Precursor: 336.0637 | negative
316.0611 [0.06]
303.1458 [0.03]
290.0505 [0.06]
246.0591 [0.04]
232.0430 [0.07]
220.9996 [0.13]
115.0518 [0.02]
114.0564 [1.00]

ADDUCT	[M-H]-
FORMULA	C12H14F3N3O3S
SMILES	Cc1csc(C(NC(=O)N2CCC(C(=O)O)C2)C(F)(F)F)n1
NAME	1-{[2,2,2-trifluoro-1-(4-methyl-1,3-thiazol-2-yl)ethyl]carbamoyl}pyrrolidine-3-carboxylic acid
INSTRUMENT	Bruker timsTOF Pro 2
COLLISION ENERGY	20 eV
CCS	180.8
